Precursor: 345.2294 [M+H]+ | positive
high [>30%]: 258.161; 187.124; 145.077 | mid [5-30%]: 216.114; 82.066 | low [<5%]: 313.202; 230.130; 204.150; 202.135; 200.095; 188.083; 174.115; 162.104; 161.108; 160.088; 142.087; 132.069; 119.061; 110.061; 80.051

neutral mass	344.2212
formula	C19H28N4O2
fragments	258.161 C15H20N3O+, 216.114 C12H14N3O+, 187.124 C12H15N2+, 145.077 C9H9N2+, 82.066 C5H8N+
groups	amide, benzene ring, piperidine, imidazole
smiles	CON1CCC(C(=O)NC(C)c2nc3ccccc3n2C(C)C)CC1
name	1-methoxy-N-{1-[1-(propan-2-yl)-1H-1,3-benzodiazol-2-yl]ethyl}piperidine-4-carboxamide
instrument	Bruker timsTOF Pro 2
collision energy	40 eV
ccs	189.1
